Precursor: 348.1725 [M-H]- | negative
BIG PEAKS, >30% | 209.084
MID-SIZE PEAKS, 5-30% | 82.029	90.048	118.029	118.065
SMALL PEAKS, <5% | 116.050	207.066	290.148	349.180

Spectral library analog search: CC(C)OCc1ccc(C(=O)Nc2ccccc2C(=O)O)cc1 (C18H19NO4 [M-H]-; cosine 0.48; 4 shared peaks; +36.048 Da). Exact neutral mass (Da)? 349.1790. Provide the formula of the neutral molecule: C21H23N3O2. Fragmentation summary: 209.084 C14H11NO-, 118.065 C8H8N-, 118.029 C7H4NO-, 90.048 C7H6-, 82.029 C4H4NO-. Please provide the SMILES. O=C(Nc1ccccc1)c1cccc(CN2CCC3C(=O)NCC3C2)c1. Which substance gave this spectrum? rac-3-{[(3aR,7aS)-1-oxo-octahydro-1H-pyrrolo[3,4-c]pyridin-5-yl]methyl}-N-phenylbenzamide. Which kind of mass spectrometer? Bruker timsTOF Pro 2. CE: 60 eV. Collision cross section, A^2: 188.8.
